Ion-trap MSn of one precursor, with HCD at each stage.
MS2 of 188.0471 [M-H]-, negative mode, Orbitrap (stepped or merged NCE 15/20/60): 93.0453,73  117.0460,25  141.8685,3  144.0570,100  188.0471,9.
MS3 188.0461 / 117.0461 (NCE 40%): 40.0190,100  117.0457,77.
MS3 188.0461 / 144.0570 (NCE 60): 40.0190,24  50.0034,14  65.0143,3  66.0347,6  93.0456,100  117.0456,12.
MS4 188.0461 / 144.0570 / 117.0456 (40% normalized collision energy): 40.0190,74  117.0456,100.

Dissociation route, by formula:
C9H6N3O2-, minus CO2 gives C8H6N3-, minus CHN gives C7H5N2-
1. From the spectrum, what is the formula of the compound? C9H7N3O2
2. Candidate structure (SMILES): O=C(O)c1cnn(-c2ccncc2)c1
